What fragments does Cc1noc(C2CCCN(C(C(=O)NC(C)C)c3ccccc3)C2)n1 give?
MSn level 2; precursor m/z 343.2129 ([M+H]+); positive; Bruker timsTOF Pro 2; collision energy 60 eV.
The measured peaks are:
strong (>30%): 79.0545 [C6H7+] 106.0656 [C7H8N+]
medium (5-30%): 67.0545 [C5H7+] 77.0389 [C6H5+] 83.0243 [C3H3N2O+] 91.0545 [C7H7+] 94.0654 118.0657 [C8H8N+] 123.0682 145.0764 [C9H9N2+] 148.1127 [C10H14N+] 172.1131 [C12H14N+]
weak (<5%): 69.0452 [C3H5N2+] 80.0497 [C5H6N+] 104.0500 [C7H6N+] 107.0493 108.0446 [C6H6NO+] 144.0818 [C10H10N+] 199.1231 [C13H15N2+] 256.1447 [C15H18N3O+]
